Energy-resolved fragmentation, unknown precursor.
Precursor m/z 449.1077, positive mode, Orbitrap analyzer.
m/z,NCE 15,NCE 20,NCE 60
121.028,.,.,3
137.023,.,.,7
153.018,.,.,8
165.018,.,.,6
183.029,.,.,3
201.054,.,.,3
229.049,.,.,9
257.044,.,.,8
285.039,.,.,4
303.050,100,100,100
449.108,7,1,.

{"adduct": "[M+H]+", "fragments": "303.050 C15H11O7+", "formula": "C21H20O11", "class": "Phenylpropanoids and polyketides / Flavonoids", "np_class": "Shikimates and Phenylpropanoids / Flavonoids", "smiles": "CC1OC(Oc2cc(O)c3c(=O)c(O)c(-c4ccc(O)c(O)c4)oc3c2)C(O)C(O)C1O", "name": "Vincetoxicoside B"}
